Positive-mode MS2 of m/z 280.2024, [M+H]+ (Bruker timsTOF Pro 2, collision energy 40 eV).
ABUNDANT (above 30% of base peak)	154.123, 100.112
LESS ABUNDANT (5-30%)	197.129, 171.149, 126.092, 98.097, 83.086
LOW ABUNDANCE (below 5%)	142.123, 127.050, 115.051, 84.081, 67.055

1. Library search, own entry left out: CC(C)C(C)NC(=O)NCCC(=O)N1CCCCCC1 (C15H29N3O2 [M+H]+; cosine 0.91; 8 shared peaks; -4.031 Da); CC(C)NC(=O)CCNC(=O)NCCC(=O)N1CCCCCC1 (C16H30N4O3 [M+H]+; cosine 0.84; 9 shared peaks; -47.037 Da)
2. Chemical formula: C15H25N3O2
3. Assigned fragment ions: 197.129 C10H17N2O2+; 171.149 C9H19N2O+; 154.123 C9H16NO+; 126.092 C7H12NO+; 100.112 C6H14N+
4. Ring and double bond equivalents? 5
5. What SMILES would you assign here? CC1CCCCN1C(=O)CCNC(=O)NC1CC=CC1
6. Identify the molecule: 3-(cyclopent-3-en-1-yl)-1-[3-(2-methylpiperidin-1-yl)-3-oxopropyl]urea
